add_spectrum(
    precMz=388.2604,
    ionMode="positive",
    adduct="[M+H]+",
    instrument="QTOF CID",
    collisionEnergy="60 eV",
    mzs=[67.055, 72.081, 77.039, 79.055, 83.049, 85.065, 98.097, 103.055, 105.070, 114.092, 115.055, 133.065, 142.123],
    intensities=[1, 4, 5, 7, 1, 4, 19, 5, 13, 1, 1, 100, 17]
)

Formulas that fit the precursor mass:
C19H34FN3O4 (-0.5 ppm), C14H35ClFN7O2 (+1.7 ppm), C22H33N3O3 (+2.4 ppm), C20H30FN7 (-4.0 ppm), C16H34N7O2P (+5.1 ppm); 31 CHNOPSFCl formulas within 10 ppm
State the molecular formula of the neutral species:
C22H33N3O3
Lost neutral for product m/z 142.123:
C14H18N2O2
Are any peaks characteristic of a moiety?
77.039 = phenyl
What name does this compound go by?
1-{4-[(2,3-dihydro-1-benzofuran-5-yl)methyl]piperazin-1-yl}-2-{ethyl[(oxolan-2-yl)methyl]amino}ethan-1-one
Structure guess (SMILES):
CCN(CC(=O)N1CCN(Cc2ccc3c(c2)CCO3)CC1)CC1CCCO1
